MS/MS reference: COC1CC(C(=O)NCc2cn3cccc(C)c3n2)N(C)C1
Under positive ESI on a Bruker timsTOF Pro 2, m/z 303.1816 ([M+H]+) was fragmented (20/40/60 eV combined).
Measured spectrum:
peak_mz: 67.0429, 82.0661, 114.0920, 119.0610, 145.0768, 303.1823
Abundance: 4, 88, 100, 4, 11, 51
assignment: C4H5N+, C5H8N+, C6H12NO+, C7H7N2+, C9H9N2+, C16H23N4O2+
